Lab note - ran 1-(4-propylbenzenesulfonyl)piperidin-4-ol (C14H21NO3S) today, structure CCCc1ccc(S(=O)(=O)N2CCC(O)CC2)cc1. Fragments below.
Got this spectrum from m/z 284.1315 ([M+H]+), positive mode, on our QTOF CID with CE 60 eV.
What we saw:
65.0387[7](C5H5+) 68.0495[2](C4H6N+) 72.0444[4](C3H6NO+) 77.0385[12](C6H5+) 79.0542[4](C6H7+) 82.0649[11](C5H8N+) 91.0542[100](C7H7+) 100.0759[2](C5H10NO+) 103.0538[6](C8H7+) 104.0621[7](C8H8+) 115.0539[5] 117.0694[6](C9H9+)
CCS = 165.4
